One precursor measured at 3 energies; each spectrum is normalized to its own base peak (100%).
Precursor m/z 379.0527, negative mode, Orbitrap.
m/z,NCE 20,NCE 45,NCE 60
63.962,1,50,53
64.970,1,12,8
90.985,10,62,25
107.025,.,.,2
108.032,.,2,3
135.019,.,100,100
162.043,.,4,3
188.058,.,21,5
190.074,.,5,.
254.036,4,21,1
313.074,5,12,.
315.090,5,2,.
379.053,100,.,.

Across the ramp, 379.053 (C17H16ClN2O4S-) is the base peak at the low end and 135.019 (C6H3N2O2-) at the high end.
ADDUCT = [M-H]-
FORMULA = C17H17ClN2O4S
SMILES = O=C(Nc1ccc(=O)n(Cc2ccccc2Cl)c1)C1CCS(=O)(=O)C1
